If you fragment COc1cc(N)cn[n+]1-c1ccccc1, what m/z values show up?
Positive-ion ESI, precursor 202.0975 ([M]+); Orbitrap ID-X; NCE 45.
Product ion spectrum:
**high (> 30 %)** 91.0542, 93.0572, 95.0240 [C4H3N2O+], 95.0490, 104.0494, 106.0651, 170.0713 [C10H8N3+], 186.0662 [C10H8N3O+], 202.0974 [C11H12N3O+]
**mid (5–30 %)** 54.0338, 79.0541 [C6H7+], 108.0807
